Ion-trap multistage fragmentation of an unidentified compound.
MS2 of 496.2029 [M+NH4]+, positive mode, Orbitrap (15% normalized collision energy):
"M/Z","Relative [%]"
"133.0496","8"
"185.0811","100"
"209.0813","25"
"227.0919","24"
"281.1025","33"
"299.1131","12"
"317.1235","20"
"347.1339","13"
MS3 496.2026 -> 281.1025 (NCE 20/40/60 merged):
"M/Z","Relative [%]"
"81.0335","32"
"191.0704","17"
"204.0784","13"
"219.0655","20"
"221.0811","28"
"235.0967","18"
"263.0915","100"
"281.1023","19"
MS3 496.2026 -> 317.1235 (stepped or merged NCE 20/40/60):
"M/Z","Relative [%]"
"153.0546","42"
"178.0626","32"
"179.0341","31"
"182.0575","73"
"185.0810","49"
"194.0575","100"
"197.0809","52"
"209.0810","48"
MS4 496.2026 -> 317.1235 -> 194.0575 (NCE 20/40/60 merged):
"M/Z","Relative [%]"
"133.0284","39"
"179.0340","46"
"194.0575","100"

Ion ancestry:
C20H34NO13+ -(C6H17NO7)-> C14H17O6+
C20H34NO13+ -(C6H13NO5)-> C14H21O8+ -(C4H11O4)-> C10H10O4+
Question: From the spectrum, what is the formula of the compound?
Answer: C20H30O13
Question: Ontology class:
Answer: Organic oxygen compounds > Organooxygen compounds > Carbohydrates and carbohydrate conjugates
Question: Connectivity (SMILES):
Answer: O1C(COC2OCC(O)C(O)C2O)C(O)C(O)C(O)C1Oc1cc(OC)c(OC)c(OC)c1
